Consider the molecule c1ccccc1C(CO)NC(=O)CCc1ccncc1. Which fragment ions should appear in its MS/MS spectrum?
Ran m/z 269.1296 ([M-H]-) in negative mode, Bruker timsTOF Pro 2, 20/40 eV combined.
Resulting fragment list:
strong (>30%): 239.119 [C15H15N2O-]
medium (5-30%): 77.039 [C6H5-] 132.047 [C8H6NO-]
